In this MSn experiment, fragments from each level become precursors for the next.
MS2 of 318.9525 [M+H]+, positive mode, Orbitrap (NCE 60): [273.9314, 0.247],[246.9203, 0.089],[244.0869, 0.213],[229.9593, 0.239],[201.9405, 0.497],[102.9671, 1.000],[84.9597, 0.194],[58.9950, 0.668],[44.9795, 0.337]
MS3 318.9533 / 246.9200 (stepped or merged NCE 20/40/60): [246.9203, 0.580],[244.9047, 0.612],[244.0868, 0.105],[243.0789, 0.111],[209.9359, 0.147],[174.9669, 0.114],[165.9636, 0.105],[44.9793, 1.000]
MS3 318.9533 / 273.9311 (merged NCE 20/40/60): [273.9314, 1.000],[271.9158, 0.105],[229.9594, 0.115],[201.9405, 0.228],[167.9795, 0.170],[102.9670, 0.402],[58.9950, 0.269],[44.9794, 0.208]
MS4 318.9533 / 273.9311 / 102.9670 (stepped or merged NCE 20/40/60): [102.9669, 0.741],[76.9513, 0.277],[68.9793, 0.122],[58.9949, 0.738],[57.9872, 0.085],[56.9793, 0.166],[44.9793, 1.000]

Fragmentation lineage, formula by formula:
C11H9Cl2N2OS2+, minus CH3NO gives C10H6Cl2NS2+
formula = C11H8Cl2N2OS2
smiles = NC(=O)CSc1nc(-c2ccc(Cl)cc2Cl)cs1
